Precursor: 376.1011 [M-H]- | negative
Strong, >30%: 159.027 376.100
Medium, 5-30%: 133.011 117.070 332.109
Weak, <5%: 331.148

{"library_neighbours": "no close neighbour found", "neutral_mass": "377.1086", "candidate_formulas": "C22H19NO3S (-0.5 ppm), C18H21ClN3O2P (+6.3 ppm), C10H19N9O3S2 (+8.4 ppm); 119 CHNOPSFCl formulas within 10 ppm", "formula": "C22H19NO3S", "fragments": "332.109 C21H18NOS-; 159.027 C10H7S-; 117.070 C9H9-", "smiles": "O=C(O)C1CN(C(=O)c2sccc2-c2ccccc2)CC1c1ccccc1", "instrument": "Bruker timsTOF Pro 2", "collision_energy": "stepped 20/40/60 eV", "ccs": "200.4"}
